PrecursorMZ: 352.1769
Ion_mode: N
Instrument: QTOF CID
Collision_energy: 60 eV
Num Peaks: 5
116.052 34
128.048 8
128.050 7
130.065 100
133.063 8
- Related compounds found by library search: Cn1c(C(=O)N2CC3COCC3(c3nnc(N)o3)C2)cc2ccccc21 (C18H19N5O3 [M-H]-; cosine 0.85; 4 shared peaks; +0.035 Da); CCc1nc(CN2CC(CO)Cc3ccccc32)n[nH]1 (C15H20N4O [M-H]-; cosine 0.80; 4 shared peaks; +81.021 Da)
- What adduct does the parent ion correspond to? [M-H]-
- Formula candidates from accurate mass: C11H27N7O4S (-1.0 ppm), C19H23N5O2 (-2.8 ppm), C12H28FN7S2 (+2.9 ppm); 33 CHNOPSFCl formulas within 10 ppm
- Which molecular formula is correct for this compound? C19H23N5O2
- Loss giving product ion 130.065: C10H14N4O2
- Propose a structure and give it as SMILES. Cn1cnnc1C1CC(O)C(CNC(=O)c2cc3ccccc3n2C)C1
